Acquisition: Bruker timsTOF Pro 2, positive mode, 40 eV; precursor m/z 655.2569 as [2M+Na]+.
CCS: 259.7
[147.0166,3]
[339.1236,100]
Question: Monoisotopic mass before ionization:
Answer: 316.1336
Question: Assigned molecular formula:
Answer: C16H17FN4O2
Question: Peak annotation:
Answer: 147.0166 C5H4N2NaO2+
Question: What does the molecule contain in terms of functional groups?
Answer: amide, aniline nitrogen, benzene ring, aryl fluoride
Question: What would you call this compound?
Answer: 1-(4-cyclopropyl-7-fluoro-1,2,3,4-tetrahydroquinoxalin-1-yl)-2-(5-methyl-1,3,4-oxadiazol-2-yl)ethan-1-one
Question: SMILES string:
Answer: Cc1nnc(CC(=O)N2CCN(C3CC3)c3ccc(F)cc32)o1
